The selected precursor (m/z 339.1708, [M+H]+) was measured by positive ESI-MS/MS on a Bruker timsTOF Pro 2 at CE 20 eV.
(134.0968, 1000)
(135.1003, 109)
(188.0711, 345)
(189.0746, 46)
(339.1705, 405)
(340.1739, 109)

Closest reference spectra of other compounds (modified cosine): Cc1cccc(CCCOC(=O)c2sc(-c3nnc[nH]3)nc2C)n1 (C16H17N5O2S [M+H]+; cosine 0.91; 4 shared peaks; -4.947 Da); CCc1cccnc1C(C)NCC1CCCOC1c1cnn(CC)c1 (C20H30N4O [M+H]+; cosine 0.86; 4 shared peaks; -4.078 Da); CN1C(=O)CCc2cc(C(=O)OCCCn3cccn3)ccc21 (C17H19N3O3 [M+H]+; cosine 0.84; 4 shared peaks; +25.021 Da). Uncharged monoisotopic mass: 338.1630. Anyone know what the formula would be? C20H22N2O3. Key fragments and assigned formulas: 188.0711 C11H10NO2+; 134.0968 C9H12N+. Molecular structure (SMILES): N1(C)C(=O)CCc2cc(C(=O)OCCCc3cccc(C)n3)ccc21. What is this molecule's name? 3-(6-methylpyridin-2-yl)propyl 1-methyl-2-oxo-1,2,3,4-tetrahydroquinoline-6-carboxylate.
